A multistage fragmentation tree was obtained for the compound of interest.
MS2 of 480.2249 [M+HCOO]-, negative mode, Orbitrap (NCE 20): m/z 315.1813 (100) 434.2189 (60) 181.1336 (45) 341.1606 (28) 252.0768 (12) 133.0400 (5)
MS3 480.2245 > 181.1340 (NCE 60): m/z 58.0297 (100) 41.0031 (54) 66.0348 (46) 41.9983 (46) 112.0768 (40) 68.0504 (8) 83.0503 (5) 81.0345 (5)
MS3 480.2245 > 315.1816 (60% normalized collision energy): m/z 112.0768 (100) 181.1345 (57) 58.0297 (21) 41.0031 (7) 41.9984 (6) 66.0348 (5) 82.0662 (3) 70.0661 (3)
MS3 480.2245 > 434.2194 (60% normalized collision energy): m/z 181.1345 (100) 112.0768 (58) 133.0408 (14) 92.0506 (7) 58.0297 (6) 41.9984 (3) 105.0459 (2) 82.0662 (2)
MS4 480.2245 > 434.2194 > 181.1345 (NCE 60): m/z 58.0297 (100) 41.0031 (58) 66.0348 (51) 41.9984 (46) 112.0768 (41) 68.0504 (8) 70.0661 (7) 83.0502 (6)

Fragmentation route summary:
C25H30N5O5- -(C15H13N3O4)-> C10H17N2O-
C25H30N5O5- -(C8H7NO3)-> C17H23N4O2-
C25H30N5O5- -(CH2O2)-> C24H28N5O3- -(C14H11N3O2)-> C10H17N2O-
formula: C24H29N5O3
smiles: O=C(Nc1ccccc1)Nc1ccc(NC(=O)N2CCCC(C(=O)NCC3CC3)C2)cc1
name: N3-(CYCLOPROPYLMETHYL)-N1-{4-[(PHENYLCARBAMOYL)AMINO]PHENYL}PIPERIDINE-1,3-DICARBOXAMIDE
